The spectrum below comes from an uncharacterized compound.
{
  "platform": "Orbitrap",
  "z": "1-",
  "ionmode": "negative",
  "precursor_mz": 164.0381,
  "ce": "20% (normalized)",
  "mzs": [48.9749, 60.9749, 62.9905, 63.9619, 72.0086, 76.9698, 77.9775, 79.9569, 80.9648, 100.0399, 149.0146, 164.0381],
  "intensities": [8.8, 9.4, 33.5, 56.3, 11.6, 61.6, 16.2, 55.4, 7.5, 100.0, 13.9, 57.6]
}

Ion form [M-H]-; neutral M computed as 164.0381 + 1.0073 = 165.0454.
Within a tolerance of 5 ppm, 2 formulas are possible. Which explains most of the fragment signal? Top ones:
C6H4FN5 +1.8 ppm, 0%
C5H11NO3S -3.6 ppm, 100%
The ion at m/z 100.0399 discriminates the candidates: C5H11NO3S gives C4H6NO2-, while C6H4FN5 offers no subformula.
best_formula=C5H11NO3S ppm_error=-3.6 rdbe=1
Main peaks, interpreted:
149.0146 C4H7NO3S-, loss of a methyl radical (CH3)
100.0399 C4H6NO2-, loss of CH4OS
79.9569 O3S-, loss of C5H10N
72.0086 C2H2NO2-, loss of C3H8OS
62.9905 CH3OS-, loss of C4H7NO2
60.9749 CHOS-, loss of C4H9NO2
48.9749 HOS-, loss of C5H9NO2
Annotation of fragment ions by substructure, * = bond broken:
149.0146 *[S+]([O-])CCC(N)C(=O)O
100.0399 *CCC(N)C(=O)O
72.0086 *C(N)C(=O)O
The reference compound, C[S+]([O-])CCC(N)C(=O)O, has the formula C5H11NO3S.
The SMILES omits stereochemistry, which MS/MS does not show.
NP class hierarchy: Amino acids and Peptides > Small peptides > Aminoacids
Genus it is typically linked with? Bombyx
